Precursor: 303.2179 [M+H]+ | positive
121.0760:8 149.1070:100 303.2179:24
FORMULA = C17H26N4O
FRAGMENTS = 149.1070 C9H13N2+, 121.0760 C7H9N2+
GROUPS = amide, tertiary amine, piperazine, pyrazole
SMILES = Cn1nc2c(c1CN1CCN(C(=O)C3CC3)CC1)CCCC2
INSTRUMENT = Orbitrap ID-X
COLLISION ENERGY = NCE 20/30/60 merged
